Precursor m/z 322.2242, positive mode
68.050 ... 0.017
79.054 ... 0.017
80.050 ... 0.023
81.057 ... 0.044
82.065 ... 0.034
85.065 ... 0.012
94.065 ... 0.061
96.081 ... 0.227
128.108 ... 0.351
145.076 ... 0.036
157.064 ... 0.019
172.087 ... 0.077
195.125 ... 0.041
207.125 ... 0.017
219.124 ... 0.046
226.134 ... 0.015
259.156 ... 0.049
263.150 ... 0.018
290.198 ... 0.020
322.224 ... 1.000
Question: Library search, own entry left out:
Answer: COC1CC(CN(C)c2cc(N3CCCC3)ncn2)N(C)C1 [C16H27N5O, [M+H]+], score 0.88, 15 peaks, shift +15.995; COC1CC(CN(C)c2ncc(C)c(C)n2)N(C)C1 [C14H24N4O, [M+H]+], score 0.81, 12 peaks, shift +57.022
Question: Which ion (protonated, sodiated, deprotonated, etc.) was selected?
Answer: [M+H]+
Question: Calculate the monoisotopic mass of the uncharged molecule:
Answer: 321.2165
Question: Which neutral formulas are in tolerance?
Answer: C16H27N5O2 (+1.4 ppm), C15H32ClN3O2 (-4.3 ppm), C15H31NO6 (+5.6 ppm); 11 CHNOPSFCl formulas within 10 ppm
Question: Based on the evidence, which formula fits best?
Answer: C16H27N5O2
Question: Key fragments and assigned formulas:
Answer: 259.156 C14H19N4O+; 172.087 C10H10N3+; 128.108 C7H14NO+; 96.081 C6H10N+; 94.065 C6H8N+
Question: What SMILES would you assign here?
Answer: COC1CC(CN(C)c2cc(N3CCOCC3)ncn2)N(C)C1
Question: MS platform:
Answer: Bruker timsTOF Pro 2
Question: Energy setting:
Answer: stepped 20/40/60 eV
Question: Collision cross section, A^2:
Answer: 176.2
